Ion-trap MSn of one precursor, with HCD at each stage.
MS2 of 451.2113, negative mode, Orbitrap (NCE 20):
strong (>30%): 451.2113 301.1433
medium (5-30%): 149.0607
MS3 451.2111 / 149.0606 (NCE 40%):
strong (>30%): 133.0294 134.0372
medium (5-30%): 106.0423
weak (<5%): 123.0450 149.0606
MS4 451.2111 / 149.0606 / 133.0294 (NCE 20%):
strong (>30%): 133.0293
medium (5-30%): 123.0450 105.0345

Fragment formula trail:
C27H31O6-, minus C18H22O4 gives C9H9O2-, minus CH4 gives C8H5O2-
Question: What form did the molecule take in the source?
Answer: [M-H]-
Question: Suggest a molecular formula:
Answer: C27H32O6
Question: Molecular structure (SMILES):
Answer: C=C(C)C(CC=C(C)C)Cc1c(O)cc(OC)c2c1OC(c1ccc(O)cc1OC)CC2=O
Question: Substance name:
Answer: (2S)-2'-methoxykurarinone
Question: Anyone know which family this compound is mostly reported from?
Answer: Fabaceae
